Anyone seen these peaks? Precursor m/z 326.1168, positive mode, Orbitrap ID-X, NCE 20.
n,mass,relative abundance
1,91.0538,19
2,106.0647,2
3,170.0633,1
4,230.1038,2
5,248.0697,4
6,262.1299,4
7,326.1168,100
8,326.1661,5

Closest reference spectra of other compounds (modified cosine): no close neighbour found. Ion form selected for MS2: [M+H]+. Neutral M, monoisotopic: 325.1094. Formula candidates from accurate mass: C17H16ClN5 (+0.3 ppm), C14H25ClFNS2 (-1.8 ppm), C7H16F5N7S (-3.9 ppm), C15H15N7S (-4.4 ppm); 26 CHNOPSFCl formulas within 5 ppm. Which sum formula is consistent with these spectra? C17H16ClN5. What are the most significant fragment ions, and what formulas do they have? 248.0697 C11H11ClN5+, 91.0538 C7H7+. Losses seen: C6H6 (benzene) to 248.0697. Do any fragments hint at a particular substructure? 91.0538 = benzyl/tropylium. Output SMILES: Clc1nc(NCc2ccccc2)nc(NCc2ccccc2)n1.
